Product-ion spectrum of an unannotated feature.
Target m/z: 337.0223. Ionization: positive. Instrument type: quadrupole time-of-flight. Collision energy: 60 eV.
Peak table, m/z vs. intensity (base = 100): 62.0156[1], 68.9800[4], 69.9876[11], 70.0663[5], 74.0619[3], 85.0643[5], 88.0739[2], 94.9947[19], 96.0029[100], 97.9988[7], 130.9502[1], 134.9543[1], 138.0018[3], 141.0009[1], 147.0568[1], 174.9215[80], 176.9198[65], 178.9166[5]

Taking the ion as [M+H]+, the neutral mass is 337.0223 - 1.0073 = 336.0150 Da.
Elemental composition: C11H17BrN2O3S, +2.1 ppm, RDBE 4.
Here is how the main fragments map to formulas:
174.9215 C5H4BrS+, loss of C6H14N2O3
138.0018 C6H4NOS+, loss of C5H14BrNO2
96.0029 C5H4S+, loss of C6H14BrN2O3
94.9947 C5H3S+, loss of C6H15BrN2O3
85.0643 C5H9O+, loss of C6H9BrN2O2S
70.0663 C4H8N+, loss of C7H10BrNO3S
What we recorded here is 1-[(5-bromothiophen-2-yl)methyl]-3-(1-hydroxy-4-methoxybutan-2-yl)urea, with formula C11H17BrN2O3S and SMILES COCCC(CO)NC(=O)NCc1ccc(Br)s1.
